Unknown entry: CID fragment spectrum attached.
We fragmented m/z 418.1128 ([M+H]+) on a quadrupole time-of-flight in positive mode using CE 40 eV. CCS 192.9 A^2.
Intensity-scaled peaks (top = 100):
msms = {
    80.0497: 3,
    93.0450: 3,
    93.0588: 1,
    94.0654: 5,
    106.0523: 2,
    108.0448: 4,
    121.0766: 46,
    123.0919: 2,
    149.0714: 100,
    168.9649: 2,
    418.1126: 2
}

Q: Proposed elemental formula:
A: C20H24BrN3O2
Q: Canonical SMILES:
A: Cn1cc(C(=O)NCC2(c3ccc(Br)cc3)CCOCC2)c(C2CC2)n1
